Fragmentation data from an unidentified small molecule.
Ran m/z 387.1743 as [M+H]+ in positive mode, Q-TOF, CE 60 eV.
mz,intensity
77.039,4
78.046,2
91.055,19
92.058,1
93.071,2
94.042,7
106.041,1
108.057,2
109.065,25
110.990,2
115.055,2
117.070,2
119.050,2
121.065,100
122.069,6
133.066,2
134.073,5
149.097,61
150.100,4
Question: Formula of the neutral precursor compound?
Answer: C21H26N2O3S
Question: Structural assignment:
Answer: O=C(N1CCC(NC(=O)c2ccsc2)CC1)C(C)(C)c1ccc(OC)cc1
Question: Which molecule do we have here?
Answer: N-{1-[2-(4-methoxyphenyl)-2-methylpropanoyl]piperidin-4-yl}thiophene-3-carboxamide
